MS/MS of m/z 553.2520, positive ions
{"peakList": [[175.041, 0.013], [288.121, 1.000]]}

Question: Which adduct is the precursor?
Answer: [2M+Na]+
Question: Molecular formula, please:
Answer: C14H19NO4
Question: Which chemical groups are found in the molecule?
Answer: carboxylic acid; amide; methoxy; benzene ring
Question: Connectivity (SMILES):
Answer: CC(C)(C)C(NC(=O)c1ccc(OC)cc1)C(=O)O
Question: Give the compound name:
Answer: 2-[(4-methoxyphenyl)formamido]-3,3-dimethylbutanoic acid
Question: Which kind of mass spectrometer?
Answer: Bruker timsTOF Pro 2
Question: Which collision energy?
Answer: 20/40/60 eV combined
Question: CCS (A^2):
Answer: 243.6
